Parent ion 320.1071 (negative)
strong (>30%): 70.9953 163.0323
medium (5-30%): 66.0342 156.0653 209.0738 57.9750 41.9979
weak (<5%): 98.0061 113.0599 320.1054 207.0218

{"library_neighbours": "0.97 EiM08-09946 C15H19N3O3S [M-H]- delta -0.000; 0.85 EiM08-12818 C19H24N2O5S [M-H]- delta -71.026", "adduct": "[M-H]-", "neutral_mass": "321.1147", "candidate_formulas": "C15H19N3O3S (-1.0 ppm), C10H20ClN7OS (+1.6 ppm), C9H22Cl2FN5O2 (+2.9 ppm), C8H22ClFN5O3P (+3.4 ppm); 28 CHNOPSFCl formulas within 5 ppm", "formula": "C15H19N3O3S", "fragments": "41.9979 CNO-", "smiles": "Cc1nc(-n2cccc2)sc1C(=O)NC(CC(C)C)C(=O)O", "name": "EiM08-09945", "instrument": "Orbitrap ID-X", "collision_energy": "NCE 30%"}
